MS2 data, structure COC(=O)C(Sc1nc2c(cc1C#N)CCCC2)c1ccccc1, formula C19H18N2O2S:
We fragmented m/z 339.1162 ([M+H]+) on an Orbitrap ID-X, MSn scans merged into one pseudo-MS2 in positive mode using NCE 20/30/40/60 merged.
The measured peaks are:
121.0647 | 100 (C8H9O+)
149.0593 | 55 (C9H9O2+)
279.0952 | 39 (C17H15N2S+)
339.1158 | 33 (C19H19N2O2S+)
121.0106 | 30 (C7H5S+)
91.0542 | 22 (C7H7+)
105.0334 | 15 (C7H5O+)
95.0491 | 14
77.0384 | 12 (C6H5+)
246.1154 | 11
307.0902 | 8 (C18H15N2OS+)
51.0229 | 6
78.0463 | 6 (C6H6+)
201.0483 | 6 (C11H9N2S+)
65.0385 | 5
93.0699 | 4 (C7H9+)
105.0446 | 4
245.1074 | 4
